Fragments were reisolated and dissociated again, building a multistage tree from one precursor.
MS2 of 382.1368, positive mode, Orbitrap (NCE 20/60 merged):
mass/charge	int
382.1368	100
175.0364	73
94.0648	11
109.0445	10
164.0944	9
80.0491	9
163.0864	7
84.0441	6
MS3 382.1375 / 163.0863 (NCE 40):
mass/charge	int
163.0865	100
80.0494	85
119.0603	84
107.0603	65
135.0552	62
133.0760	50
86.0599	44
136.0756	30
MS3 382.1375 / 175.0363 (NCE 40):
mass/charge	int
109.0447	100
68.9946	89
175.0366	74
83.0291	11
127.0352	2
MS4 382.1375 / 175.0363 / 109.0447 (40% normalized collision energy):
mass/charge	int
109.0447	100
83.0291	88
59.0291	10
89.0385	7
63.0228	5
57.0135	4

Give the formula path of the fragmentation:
C18H19F3N3O3+, minus C9H8F3NO2 gives C9H11N2O+
C18H19F3N3O3+, minus C10H13N3O2 gives C8H6F3O+
Q: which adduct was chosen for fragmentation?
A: [M+H]+
Q: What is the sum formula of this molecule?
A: C18H18F3N3O3
Q: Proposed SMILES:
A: O=C(NCc1ccc(OC(F)(F)F)cc1)c1cncc(N2CCOCC2)c1
